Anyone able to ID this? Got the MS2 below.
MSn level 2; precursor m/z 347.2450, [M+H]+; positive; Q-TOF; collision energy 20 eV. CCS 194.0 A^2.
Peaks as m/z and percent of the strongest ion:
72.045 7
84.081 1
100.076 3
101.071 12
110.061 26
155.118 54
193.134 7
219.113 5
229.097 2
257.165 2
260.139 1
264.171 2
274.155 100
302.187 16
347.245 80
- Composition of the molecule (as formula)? C19H30N4O2
- Library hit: 4-{[4-(diethylcarbamoyl)phenyl]amino}-N,N-dimethylpiperidine-1-carboxamide
- Report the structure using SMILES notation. CCN(CC)C(=O)c1ccc(NC2CCN(C(=O)N(C)C)CC2)cc1
